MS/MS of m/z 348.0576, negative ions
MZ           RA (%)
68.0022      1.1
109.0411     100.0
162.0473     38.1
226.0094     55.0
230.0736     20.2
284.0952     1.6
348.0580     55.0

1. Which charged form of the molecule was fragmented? [M-H]-
2. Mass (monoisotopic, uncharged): 349.0645
3. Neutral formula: C14H12FN5O3S
4. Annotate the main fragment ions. 226.0094 C8H5FN3O2S-; 162.0473 C8H5FN3-; 109.0411 C5H5N2O-
5. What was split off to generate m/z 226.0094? C6H6N2O
6. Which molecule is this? 5-cyclopropyl-3-({[5-(2-fluorophenyl)-4H-1,2,4-triazol-3-yl]sulfonyl}methyl)-1,2,4-oxadiazole
7. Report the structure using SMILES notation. O=S(=O)(Cc1noc(C2CC2)n1)c1nnc(-c2ccccc2F)[nH]1
8. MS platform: Bruker timsTOF Pro 2
9. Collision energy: 20/40/60 eV combined
10. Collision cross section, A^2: 175.1
